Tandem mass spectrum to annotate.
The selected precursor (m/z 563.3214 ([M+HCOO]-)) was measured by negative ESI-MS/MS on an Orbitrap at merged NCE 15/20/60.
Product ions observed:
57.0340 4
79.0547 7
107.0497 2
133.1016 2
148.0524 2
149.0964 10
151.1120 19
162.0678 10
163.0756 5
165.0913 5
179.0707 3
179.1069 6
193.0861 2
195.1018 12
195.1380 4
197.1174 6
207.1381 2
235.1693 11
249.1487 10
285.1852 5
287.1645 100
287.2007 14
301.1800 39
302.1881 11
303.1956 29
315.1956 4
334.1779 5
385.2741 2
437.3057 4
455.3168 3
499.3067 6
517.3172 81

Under [M+HCOO]-, neutral M equals 563.3214 - 44.9982 = 518.3232 Da.
Searched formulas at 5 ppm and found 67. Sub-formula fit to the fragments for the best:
C24H39FN10O2 -1.8 ppm, 99%
C30H46O7 -2.2 ppm, 100%
C26H42F4N4O2 -2.3 ppm, 98%
C25H43N8O2P -2.8 ppm, 99%
Record: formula C30H46O7; mass accuracy -2.2 ppm; RDBE 8; chosen by fragment support.
Top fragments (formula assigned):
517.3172 C30H45O7-, loss of formic acid from the adduct (CH2O2)
303.1956 C19H27O3-, loss of C12H20O6
301.1800 C19H25O3-, loss of C12H22O6
287.1645 C18H23O3-, loss of C13H24O6
151.1120 C10H15O-, loss of C21H32O8
Putative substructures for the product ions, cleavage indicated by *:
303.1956 *C1(C)CC(=O)C2=C(C(O)CC3C2(C)CCC(O)C3(C)C)C1(*)C
301.1800 *C1(C)CC(=O)C2=C(C(O)CC3C2(C)CCC(O)C3(C)C)C1(*)C
151.1120 *CC1C(*)(C)CCC(O)C1(C)C
Biosynthetic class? Terpenoids; Triterpenoids; Lanostane, Tirucallane and Euphane triterpenoids
From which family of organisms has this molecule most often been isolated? Ganodermataceae
So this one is Ganoderic Acid C2, C30H46O7, with SMILES CC12CC(=O)C3=C(C(O)CC4C3(C)CCC(O)C4(C)C)C1(C)C(O)CC2C(C)CC(=O)CC(C)C(=O)O.
